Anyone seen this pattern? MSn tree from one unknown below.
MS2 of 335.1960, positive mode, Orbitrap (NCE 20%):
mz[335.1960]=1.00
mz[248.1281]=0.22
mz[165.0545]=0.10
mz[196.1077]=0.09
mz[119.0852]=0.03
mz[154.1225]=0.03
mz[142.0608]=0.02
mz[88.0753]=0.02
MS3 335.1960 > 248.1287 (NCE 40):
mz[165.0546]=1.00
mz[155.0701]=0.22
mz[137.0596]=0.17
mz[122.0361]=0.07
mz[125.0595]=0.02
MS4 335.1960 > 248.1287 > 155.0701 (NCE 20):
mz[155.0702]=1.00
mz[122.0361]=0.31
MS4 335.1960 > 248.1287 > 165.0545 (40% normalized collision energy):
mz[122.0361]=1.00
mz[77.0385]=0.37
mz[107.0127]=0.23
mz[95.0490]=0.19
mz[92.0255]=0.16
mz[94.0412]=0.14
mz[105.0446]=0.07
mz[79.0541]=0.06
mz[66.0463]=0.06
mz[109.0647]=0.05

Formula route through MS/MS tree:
C18H27N2O4+ -(C4H9NO)-> C14H18NO3+ -(C5H9N)-> C9H9O3+
- Anyone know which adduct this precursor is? [M+H]+
- Which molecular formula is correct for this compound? C18H26N2O4
- Structural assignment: COc1cc(OC)cc(C(=O)NCC2(N3CCOCC3)CCC2)c1
